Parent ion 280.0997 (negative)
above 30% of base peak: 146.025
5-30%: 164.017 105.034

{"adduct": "[M-H]-", "neutral_mass": "281.1063", "formula": "C14H16FNO4", "fragments": "164.017 C8H3FNO2-, 146.025 C8H4NO2-, 105.034 C7H5O-", "smiles": "COc1ccc(C(=O)N(CC(=O)O)CC2CC2)c(F)c1", "instrument": "Bruker timsTOF Pro 2", "collision_energy": "40 eV", "ccs": "177.4"}
